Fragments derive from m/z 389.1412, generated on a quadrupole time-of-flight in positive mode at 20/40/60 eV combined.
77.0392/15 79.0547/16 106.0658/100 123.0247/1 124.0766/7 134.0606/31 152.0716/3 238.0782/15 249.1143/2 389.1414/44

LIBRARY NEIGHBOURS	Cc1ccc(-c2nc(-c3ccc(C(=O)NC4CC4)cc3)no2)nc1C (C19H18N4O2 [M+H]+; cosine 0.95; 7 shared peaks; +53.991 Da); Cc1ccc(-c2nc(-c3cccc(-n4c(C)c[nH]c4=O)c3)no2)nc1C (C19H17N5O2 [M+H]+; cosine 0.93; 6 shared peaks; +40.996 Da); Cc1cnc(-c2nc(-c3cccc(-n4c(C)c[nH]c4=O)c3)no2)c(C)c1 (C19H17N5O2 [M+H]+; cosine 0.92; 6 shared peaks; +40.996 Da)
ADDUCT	[M+H]+
NEUTRAL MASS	388.1336
CANDIDATE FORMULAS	C22H17FN4O2 (+1.0 ppm), C15H29ClO7S (+4.3 ppm), C14H16N10O4 (-4.3 ppm), C14H26F2N2O4S2 (+9.6 ppm); 131 CHNOPSFCl formulas within 10 ppm
FORMULA	C22H17FN4O2
SMILES	Cc1ccc(-c2nc(-c3cccc(NC(=O)c4ccccc4F)c3)no2)nc1C
